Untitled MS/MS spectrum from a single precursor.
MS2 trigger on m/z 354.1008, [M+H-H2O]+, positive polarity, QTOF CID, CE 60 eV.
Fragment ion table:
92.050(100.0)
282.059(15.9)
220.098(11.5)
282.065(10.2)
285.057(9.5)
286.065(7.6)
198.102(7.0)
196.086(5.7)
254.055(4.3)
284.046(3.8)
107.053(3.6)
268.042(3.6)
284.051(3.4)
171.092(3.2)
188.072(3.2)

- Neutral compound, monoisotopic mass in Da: 371.1037
- Which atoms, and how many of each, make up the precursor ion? C19H17ClN3O2+
- Label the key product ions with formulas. 198.102 C12H12N3+; 196.086 C12H10N3+; 188.072 C11H10NO2+; 92.050 C6H6N+
- Suggest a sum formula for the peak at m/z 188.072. C11H10NO2+
- m/z 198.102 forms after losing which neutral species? C7H5ClO2
- Predicted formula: C19H18ClN3O3
- How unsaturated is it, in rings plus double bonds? 12
- Which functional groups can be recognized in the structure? amide, benzene ring, pyridine, aryl chloride
- Report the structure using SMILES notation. Cc1ccnc(NC(=O)CN(C)C(=O)C2=Cc3cc(Cl)ccc3OC2)c1
